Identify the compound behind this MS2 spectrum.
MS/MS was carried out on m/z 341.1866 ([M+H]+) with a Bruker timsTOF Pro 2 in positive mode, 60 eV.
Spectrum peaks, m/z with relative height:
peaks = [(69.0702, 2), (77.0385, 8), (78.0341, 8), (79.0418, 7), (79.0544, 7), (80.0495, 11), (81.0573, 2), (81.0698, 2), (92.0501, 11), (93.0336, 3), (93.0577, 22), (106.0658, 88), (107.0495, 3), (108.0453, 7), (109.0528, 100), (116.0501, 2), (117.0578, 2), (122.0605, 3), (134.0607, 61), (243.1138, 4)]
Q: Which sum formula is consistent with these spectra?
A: C20H24N2O3
Q: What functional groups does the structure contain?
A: amide; benzene ring; pyridine
Q: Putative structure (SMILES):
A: O1CCC(COc2ccc(NC(=O)CCc3cccnc3)cc2)CC1
